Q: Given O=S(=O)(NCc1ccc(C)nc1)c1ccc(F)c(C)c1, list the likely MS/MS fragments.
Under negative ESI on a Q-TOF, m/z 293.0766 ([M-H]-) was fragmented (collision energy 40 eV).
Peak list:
#m/z, Intensität [%], Zuordnung
92.050, 36, C6H6N-
108.002, 11, 
109.046, 87, C7H6F-
116.050, 7, 
123.048, 5, 
125.040, 8, 
139.045, 5, C7H9NS-
173.007, 100, 
198.074, 4, 
293.078, 4, C14H14FN2O2S-
